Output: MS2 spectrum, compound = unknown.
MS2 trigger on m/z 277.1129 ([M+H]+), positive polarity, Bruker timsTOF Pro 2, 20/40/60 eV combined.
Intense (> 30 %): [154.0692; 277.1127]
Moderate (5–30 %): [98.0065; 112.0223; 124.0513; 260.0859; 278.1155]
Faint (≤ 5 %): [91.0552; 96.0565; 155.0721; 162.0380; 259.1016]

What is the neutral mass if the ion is [M+H]+? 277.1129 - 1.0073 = 276.1056 Da.
Candidate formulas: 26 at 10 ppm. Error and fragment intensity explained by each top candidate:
C10H17FN4O2S 0.0 ppm, 79%
C11H21N2O2PS -1.9 ppm, 58%
C13H16N4OS +4.1 ppm, 87%
C10H20N4OS2 -8.1 ppm, 76%
C13H16N4OS was retained as the molecular formula: +4.1 ppm, RDBE 8, best fragment agreement.
What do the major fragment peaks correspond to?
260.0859 C13H14N3OS+, loss of ammonia (H3N)
259.1016 C13H15N4S+, loss of water (H2O)
162.0380 C9H8NS+, loss of C4H9N3O
154.0692 C8H12NS+, loss of C5H5N3O
124.0513 C5H6N3O+, loss of C8H11NS
112.0223 C5H6NS+, loss of C8H11N3O
98.0065 C4H4NS+, loss of C9H13N3O
The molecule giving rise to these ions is Cn1ccc(NC(=O)c2scnc2C2CCCC2)n1 (C13H16N4OS).
